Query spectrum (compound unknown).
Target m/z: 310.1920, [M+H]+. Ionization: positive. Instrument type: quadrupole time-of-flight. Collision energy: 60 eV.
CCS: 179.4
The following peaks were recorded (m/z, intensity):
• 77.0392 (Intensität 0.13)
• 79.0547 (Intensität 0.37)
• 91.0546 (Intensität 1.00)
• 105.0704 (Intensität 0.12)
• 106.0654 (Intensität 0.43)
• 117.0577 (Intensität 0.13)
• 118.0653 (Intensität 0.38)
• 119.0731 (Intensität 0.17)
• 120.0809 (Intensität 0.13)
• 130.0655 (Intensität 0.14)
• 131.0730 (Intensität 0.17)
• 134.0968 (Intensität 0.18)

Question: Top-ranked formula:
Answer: C19H23N3O
Question: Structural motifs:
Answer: amide, primary amine, aniline nitrogen, benzene ring, piperazine
Question: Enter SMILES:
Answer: Cc1ccccc1N1CCN(C(=O)C(N)c2ccccc2)CC1
Question: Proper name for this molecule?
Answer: (2R)-2-amino-1-[4-(2-methylphenyl)piperazin-1-yl]-2-phenylethan-1-one
